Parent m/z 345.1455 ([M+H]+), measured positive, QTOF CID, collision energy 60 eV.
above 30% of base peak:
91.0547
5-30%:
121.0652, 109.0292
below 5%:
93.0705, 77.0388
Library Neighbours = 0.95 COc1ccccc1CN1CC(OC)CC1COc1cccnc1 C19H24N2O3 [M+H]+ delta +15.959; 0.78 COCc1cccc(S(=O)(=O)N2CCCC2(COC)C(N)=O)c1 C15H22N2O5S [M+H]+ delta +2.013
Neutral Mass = 344.1372
Candidate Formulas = C19H24N2S2 (+0.4 ppm), C18H20N2O5 (+2.9 ppm), C16H22F2N2O2S (+3.5 ppm), C12H21N6O4P (+5.9 ppm), C12H25ClN2O7 (+9.3 ppm); 67 CHNOPSFCl formulas within 10 ppm
Formula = C18H20N2O5
Fragments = 121.0652 C8H9O+, 109.0292 C6H5O2+, 93.0705 C7H9+, 91.0547 C7H7+
Smiles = COc1ccccc1CNC(=O)NCCOc1ccc2c(c1)OCO2
